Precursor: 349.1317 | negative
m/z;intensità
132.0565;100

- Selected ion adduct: [M-H]-
- Formula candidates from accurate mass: C13H24Cl2N6O (+0.3 ppm), C12H24ClN6O2P (+0.8 ppm), C19H18N4O3 (+3.1 ppm), C17H15FN8 (-4.0 ppm), C11H23ClN8OS (-4.1 ppm); 39 CHNOPSFCl formulas within 5 ppm
- Which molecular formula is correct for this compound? C19H18N4O3
- Molecular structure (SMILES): CCOc1ccccc1NC(=O)C1CC(=O)n2c(nc3ccccc32)N1
- Instrument: Orbitrap ID-X, MSn scans merged into one pseudo-MS2
- Energy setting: stepped or merged NCE 15/20/40/60
